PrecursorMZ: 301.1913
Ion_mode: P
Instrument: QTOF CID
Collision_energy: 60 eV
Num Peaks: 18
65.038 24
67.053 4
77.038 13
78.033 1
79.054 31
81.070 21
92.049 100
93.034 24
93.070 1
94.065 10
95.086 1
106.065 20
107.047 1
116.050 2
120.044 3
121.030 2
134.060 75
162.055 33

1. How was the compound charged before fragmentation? [M+H]+
2. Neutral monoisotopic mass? 300.1838
3. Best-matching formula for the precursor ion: C18H25N2O2+
4. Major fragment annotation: 162.055 C9H8NO2+, 134.060 C8H8NO+, 106.065 C7H8N+, 93.034 C6H5O+, 92.049 C6H6N+, 81.070 C6H9+, 79.054 C6H7+, 65.038 C5H5+
5. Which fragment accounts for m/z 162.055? C9H8NO2+
6. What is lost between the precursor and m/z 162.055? C9H17N
7. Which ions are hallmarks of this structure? 77.038 = phenyl
8. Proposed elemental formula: C18H24N2O2
9. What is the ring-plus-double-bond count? 8
10. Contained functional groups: amide, benzene ring, piperidine
11. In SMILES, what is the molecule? CC(=O)Nc1cccc(C(=O)N2CCCC3CCCCC32)c1
